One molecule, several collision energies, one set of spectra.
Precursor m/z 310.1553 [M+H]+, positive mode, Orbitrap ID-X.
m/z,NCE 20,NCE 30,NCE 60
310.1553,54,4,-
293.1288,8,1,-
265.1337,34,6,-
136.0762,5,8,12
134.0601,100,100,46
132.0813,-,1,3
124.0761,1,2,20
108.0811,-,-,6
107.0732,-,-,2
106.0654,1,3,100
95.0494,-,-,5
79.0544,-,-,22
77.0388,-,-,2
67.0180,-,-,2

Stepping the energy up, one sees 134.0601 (C8H8NO+) lose its lead to 106.0654 (C7H8N+).
Major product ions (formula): 265.1337 C17H17N2O+, 136.0762 C8H10NO+, 134.0601 C8H8NO+, 106.0654 C7H8N+, 79.0544 C6H7+
Formula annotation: C18H19N3O2
Structure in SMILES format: C1c2ccccc2CN(C(=O)c2ccc(C)nc2C)C1C(N)=O
